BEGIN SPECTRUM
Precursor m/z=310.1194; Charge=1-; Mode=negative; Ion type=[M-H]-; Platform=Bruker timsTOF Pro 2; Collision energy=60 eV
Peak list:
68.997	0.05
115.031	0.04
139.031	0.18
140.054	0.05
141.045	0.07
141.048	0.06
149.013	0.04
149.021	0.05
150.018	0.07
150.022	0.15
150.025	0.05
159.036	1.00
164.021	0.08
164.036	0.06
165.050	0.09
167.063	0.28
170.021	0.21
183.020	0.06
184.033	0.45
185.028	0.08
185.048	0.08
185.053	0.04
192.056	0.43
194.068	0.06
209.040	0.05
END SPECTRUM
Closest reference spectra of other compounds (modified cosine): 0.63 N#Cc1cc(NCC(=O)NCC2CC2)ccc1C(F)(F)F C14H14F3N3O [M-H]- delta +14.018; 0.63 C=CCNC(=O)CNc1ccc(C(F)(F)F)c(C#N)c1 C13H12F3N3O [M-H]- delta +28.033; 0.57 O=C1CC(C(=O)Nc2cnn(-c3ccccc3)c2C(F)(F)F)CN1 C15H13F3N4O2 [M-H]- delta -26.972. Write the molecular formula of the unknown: C15H16F3N3O. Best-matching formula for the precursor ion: C15H15F3N3O-. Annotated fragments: 185.048 C9H6F3N-, 183.020 C8H2F3N2-, 159.036 C9H4FN2-, 115.031 C7H3N2-, 68.997 CF3-. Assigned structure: CCC(=O)N1CCC(Nc2cc(C#N)ccc2C(F)(F)F)C1.
